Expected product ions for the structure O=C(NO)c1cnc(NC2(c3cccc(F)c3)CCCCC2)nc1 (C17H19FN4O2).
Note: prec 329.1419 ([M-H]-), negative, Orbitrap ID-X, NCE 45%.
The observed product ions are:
peak_list <- data.frame(x = c(41.998, 57.993, 91.017, 92.025, 94.041, 108.020, 108.044, 111.020, 121.028, 122.036, 135.031, 152.034),
  intensity = c(0.03, 0.51, 0.03, 0.28, 0.16, 0.24, 0.07, 0.04, 0.05, 0.12, 0.21, 1.00),
  ann = c("CNO-", "CNO2-", "C4HN3-", "C4H2N3-", "C4H4N3-", "C4H2N3O-", "C4H4N4-", NA, "C5H3N3O-", "C5H4N3O-", "C5H3N4O-", "C5H4N4O2-"))
